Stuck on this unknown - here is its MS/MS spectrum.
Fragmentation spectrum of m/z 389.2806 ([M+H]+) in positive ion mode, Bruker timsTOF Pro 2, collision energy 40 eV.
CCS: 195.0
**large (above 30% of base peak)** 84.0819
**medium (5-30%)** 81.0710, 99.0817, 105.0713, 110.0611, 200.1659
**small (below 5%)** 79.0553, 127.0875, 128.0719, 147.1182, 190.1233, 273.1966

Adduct [M+H]+ -> M = 389.2806 - 1.0073 = 388.2733 Da
Of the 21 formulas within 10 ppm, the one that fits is C23H36N2O3 (+1.9 ppm, RDBE 7).
Working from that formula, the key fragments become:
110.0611 C6H8NO+, loss of C17H29NO2
105.0713 C8H9+, loss of C15H28N2O3
99.0817 C6H11O+, loss of C17H26N2O2
84.0819 C5H10N+, loss of C18H27NO3; tetrahydropyridinium (piperidine type)
81.0710 C6H9+, loss of C17H28N2O3
Fragment-to-structure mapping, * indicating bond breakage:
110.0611 *C(=O)N1CCC(*)CC1
99.0817 *CC1CCCCO1
84.0819 *C1CCN(*)CC1
Answer: C23H36N2O3, O=C(NCC(C)(C)c1ccc(C)cc1)N1CCC(OCC2CCCCO2)CC1
This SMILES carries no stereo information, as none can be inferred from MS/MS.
